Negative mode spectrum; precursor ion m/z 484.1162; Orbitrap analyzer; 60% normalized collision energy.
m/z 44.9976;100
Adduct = [M+HCOO]-
Formula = C20H20F3N3O3S
Rdbe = 11
Smiles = O=S(=O)(c1ccc2c(c1)CCO2)N1CCC2CN(c3ccc(C(F)(F)F)cn3)CC21
